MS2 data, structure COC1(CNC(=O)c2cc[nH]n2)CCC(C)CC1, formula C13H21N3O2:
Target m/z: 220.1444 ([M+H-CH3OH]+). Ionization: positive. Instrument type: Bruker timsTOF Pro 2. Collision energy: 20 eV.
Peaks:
67.056: 0.05 "C5H7+" | 81.071: 0.04 "C6H9+" | 95.025: 0.83 "C4H3N2O+" | 109.102: 0.65 "C8H13+" | 112.051: 1.00 "C4H6N3O+" | 124.051: 0.19 "C5H6N3O+" | 126.129: 0.04 "C8H16N+" | 220.145: 0.41 "C12H18N3O+"
CCS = 149.8
